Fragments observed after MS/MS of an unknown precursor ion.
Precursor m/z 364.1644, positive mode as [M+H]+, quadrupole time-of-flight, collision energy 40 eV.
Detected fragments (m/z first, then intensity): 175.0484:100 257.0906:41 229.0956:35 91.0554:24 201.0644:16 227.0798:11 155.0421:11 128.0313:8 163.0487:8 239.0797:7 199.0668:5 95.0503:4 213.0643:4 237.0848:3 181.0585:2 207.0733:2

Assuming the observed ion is [M+H]+, M is 364.1644 - 1.0073 = 363.1571 Da.
Accurate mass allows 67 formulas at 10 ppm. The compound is C19H20F3N3O (+3.5 ppm, 10 rings plus double bonds).
Annotated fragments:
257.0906 C12H12F3N2O+, loss of C7H9N
229.0956 C11H12F3N2+, loss of C8H9NO
227.0798 C11H10F3N2+, loss of C8H11NO
201.0644 C9H8F3N2+, loss of C10H13NO
175.0484 C7H6F3N2+, loss of C12H15NO
163.0487 C6H6F3N2+, loss of C13H15NO
155.0421 C7H5F2N2+, loss of C12H16FNO
Here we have N-benzyl-1-[3-(trifluoromethyl)pyridin-2-yl]piperidine-4-carboxamide, C19H20F3N3O, whose SMILES is C(F)(F)(F)c1cccnc1N1CCC(C(=O)NCc2ccccc2)CC1.
